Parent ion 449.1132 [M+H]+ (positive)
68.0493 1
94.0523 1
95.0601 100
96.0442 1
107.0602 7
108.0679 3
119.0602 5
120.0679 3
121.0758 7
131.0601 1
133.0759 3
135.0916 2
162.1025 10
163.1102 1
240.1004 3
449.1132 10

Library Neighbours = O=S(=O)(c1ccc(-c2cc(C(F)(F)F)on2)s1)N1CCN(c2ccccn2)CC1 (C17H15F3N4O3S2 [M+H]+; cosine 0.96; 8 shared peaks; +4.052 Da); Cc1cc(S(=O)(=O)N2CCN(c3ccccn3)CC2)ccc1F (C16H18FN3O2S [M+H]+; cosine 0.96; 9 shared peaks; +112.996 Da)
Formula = C20H24N4O2S3
Name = 1-{[4-(4-TERT-BUTYL-1,3-THIAZOL-2-YL)THIOPHEN-2-YL]SULFONYL}-4-(PYRIDIN-2-YL)PIPERAZINE
Smiles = C1CN(S(=O)(=O)c2cc(-c3nc(C(C)(C)C)cs3)cs2)CCN1c1ccccn1
Instrument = Orbitrap ID-X
Collision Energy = NCE 45%
